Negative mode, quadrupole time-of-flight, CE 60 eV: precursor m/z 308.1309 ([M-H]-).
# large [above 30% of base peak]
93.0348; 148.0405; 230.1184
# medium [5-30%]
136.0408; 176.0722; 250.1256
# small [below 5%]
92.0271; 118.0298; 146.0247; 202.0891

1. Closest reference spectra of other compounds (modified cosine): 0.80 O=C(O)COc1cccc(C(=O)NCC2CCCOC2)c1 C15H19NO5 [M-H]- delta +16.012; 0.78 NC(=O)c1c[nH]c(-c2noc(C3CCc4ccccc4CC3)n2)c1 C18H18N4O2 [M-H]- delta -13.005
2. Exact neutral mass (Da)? 309.1376
3. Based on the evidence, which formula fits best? C16H20FNO4
4. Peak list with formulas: 250.1256 C14H17FNO2-; 230.1184 C14H16NO2-; 176.0722 C10H10NO2-; 148.0405 C8H6NO2-; 93.0348 C6H5O-
5. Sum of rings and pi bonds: 7
6. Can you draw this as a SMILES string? O=C(O)COc1cccc(C(=O)NCC2CCCC(F)C2)c1
